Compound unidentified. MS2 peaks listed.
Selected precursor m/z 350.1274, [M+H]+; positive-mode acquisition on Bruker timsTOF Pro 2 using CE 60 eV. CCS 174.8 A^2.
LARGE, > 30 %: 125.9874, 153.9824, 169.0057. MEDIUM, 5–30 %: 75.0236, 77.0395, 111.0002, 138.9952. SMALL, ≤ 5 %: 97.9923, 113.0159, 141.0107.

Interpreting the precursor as [M+H]+ gives M = 350.1274 - 1.0073, i.e. 349.1201 Da.
Formula: C17H20ClN3O3, +2.3 ppm, RDBE 9 (one of 81 candidates at 10 ppm).
My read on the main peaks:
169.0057 C8H6ClO2+, loss of C9H15N3O
138.9952 C7H4ClO+, loss of C10H17N3O2
111.0002 C6H4Cl+, loss of C11H17N3O3
77.0395 C6H5+, loss of C11H16ClN3O3; phenyl
75.0236 C6H3+, loss of C11H18ClN3O3
With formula C17H20ClN3O3, the structure that explains the spectrum is COc1cccc(Cl)c1C(=O)NC1CCC(Cc2nnc(C)o2)C1.
